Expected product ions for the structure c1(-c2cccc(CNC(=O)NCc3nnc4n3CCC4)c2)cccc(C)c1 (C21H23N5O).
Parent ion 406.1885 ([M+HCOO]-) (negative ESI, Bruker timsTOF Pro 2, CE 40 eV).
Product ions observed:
strong (>30%): 360.183 222.093 163.062 108.057 251.121 167.088 194.096
medium (5-30%): 360.173 120.055 161.069
weak (<5%): 192.083
